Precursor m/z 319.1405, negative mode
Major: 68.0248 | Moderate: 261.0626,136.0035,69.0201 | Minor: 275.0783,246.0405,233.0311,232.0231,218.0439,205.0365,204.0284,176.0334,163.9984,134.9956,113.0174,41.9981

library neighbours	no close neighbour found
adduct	[M-H]-
formula	C15H20N4O4
fragments	261.0626 C11H9N4O4-, 68.0248 C2H2N3-
smiles	CCOc1cc(C(=O)Nn2cnnc2)cc(OCC)c1OCC
instrument	Orbitrap ID-X
collision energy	NCE 60
